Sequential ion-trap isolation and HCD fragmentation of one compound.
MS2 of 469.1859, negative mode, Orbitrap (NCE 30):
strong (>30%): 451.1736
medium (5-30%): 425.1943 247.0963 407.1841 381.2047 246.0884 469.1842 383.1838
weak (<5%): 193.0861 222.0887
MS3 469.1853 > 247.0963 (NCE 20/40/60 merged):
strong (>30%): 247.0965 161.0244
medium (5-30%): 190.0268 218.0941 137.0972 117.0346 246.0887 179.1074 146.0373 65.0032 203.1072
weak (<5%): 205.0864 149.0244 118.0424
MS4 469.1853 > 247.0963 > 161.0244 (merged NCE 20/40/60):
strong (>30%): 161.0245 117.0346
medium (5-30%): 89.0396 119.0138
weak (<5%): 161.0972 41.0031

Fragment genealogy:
C26H29O8- -(C12H14O4)-> C14H15O4- -(C5H10O)-> C9H5O3-
Adduct: [M-H]-
Formula: C26H30O8
Class: Isocoumarins and derivatives
Smiles: CCCCCc1cc2cc(O)cc(Oc3c(O)cc(O)c(C(=O)O)c3CCCCC)c2c(=O)o1
